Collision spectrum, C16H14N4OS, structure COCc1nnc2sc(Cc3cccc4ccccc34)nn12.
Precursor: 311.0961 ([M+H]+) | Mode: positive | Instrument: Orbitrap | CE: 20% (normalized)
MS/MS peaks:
83.9901 -- 31; 141.0698 -- 9 C11H9+; 279.0699 -- 100 C15H11N4S+; 311.0960 -- 59 C16H15N4OS+
